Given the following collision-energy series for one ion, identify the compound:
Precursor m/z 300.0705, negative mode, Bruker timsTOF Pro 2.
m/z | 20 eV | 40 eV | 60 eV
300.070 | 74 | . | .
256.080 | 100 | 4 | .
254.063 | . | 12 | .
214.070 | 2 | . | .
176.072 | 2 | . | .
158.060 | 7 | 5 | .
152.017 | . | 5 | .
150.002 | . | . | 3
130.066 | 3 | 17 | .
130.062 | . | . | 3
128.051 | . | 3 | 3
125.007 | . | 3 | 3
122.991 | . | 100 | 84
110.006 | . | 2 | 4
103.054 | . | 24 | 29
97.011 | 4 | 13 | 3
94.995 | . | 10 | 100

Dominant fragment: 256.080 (C15H14NOS-) at low energy, 94.995 (C5H3S-) at high energy.
{"adduct": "[M-H]-", "formula": "C16H15NO3S", "smiles": "O=C(O)c1cccc2c1CN(C(=O)Cc1ccsc1)CC2"}
